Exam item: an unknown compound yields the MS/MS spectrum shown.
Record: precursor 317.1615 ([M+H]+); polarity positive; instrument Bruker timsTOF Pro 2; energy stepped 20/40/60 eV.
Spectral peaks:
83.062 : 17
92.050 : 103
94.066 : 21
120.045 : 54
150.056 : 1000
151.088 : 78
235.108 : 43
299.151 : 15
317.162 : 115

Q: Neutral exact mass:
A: 316.1535
Q: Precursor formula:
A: C16H21N4O3+
Q: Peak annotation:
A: 235.108 C12H15N2O3+, 151.088 C8H11N2O+, 150.056 C8H8NO2+, 120.045 C7H6NO+, 92.050 C6H6N+
Q: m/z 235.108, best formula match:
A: C12H15N2O3+
Q: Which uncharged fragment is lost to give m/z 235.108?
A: C4H6N2
Q: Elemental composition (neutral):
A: C16H20N4O3
Q: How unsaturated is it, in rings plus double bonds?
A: 9
Q: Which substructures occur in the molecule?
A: amide; methoxy; pyridine; pyrazole
Q: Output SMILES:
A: COc1nc(C)ccc1C(=O)NC1CCOC1c1ccnn1C
